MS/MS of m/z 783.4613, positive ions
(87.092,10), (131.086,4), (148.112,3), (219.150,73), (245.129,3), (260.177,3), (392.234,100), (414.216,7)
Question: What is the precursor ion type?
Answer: [2M+H]+
Question: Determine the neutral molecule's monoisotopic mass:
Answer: 391.2260
Question: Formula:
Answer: C24H29N3O2
Question: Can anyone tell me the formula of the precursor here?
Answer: C48H59N6O4+
Question: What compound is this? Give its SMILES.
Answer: O=C(NC1CCN(C(=O)CCc2ccccc2)C1)NC1CCC1c1ccccc1
Question: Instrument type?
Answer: Bruker timsTOF Pro 2
Question: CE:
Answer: stepped 20/40/60 eV
Question: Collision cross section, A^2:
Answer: 277.6
